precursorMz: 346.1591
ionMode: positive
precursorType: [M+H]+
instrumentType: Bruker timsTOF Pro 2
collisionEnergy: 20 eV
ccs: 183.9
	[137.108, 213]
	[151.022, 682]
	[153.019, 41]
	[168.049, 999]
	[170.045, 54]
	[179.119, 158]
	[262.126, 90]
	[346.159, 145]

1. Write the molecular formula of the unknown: C18H23N3O2S
2. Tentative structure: Cc1nc(C2(NC(=O)c3cc4c(s3)CCC4)CCCCCC2)no1
